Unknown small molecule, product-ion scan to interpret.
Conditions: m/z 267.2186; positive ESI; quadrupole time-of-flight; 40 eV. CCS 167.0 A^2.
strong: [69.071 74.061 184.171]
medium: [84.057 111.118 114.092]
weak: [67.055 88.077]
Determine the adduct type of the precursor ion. [M+H]+. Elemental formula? C14H26N4O. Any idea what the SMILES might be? CCC1CCC(N(CCO)Cc2ncnn2C)CC1.
